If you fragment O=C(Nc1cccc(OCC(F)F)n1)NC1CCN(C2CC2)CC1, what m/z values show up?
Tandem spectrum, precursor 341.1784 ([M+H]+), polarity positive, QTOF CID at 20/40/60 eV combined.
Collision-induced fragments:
m/z = 91.0297 y = 9.8; m/z = 119.0249 y = 20.1; m/z = 124.1130 y = 20.1 ion = C8H14N+; m/z = 141.1395 y = 18.7 ion = C8H17N2+; m/z = 167.1187 y = 18.0;
m/z = 175.0686 y = 13.9 ion = C7H9F2N2O+; m/z = 201.0478 y = 100.0 ion = C8H7F2N2O2+; m/z = 341.1790 y = 52.0 ion = C16H23F2N4O2+
Collision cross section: 175.2
